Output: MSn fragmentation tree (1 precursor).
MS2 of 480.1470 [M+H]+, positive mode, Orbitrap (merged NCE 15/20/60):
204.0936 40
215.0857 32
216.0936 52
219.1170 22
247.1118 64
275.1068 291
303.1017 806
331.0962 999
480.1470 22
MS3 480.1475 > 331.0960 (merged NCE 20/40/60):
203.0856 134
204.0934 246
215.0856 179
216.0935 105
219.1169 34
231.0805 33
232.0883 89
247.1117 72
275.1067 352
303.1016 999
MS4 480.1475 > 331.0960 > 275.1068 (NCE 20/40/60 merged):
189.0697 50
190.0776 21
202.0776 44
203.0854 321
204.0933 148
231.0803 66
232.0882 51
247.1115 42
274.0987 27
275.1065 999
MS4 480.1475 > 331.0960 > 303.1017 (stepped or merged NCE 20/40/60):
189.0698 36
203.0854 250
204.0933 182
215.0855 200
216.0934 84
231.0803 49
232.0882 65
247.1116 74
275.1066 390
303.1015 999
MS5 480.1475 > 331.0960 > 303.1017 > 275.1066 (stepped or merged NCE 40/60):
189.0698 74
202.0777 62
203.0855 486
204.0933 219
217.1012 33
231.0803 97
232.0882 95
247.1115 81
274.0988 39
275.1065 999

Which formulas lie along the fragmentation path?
C26H26NO6S+ -(C5H11NO2S)-> C21H15O4+ -(C2O2)-> C19H15O2+
C26H26NO6S+ -(C5H11NO2S)-> C21H15O4+ -(CO)-> C20H15O3+ -(CO)-> C19H15O2+
1. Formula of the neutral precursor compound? C26H25NO6S
2. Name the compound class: Benzofurans
3. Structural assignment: CSCCC(NC(=O)Cc1c(C)c2cc3c(-c4ccc(C)cc4)coc3cc2oc1=O)C(=O)O
4. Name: EiM07-29218
